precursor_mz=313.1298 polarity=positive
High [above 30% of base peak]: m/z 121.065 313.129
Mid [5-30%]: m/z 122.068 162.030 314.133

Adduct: [M+H]+
Candidate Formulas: C16H16N4O3 (+0.9 ppm), C10H22Cl2N6O (-2.2 ppm), C14H21N2O4P (-4.4 ppm), C15H21ClN2O3 (-5.0 ppm); 41 CHNOPSFCl formulas within 10 ppm
Formula: C16H16N4O3
Fragments: 162.030 C7H4N3O2+; 121.065 C8H9O+
Smiles: c1c(C(=O)N(C)Cc2cccc(OC)c2)cnc2[nH]c(=O)[nH]c12
Instrument: Bruker timsTOF Pro 2
Collision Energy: 20 eV
Ccs: 176.9
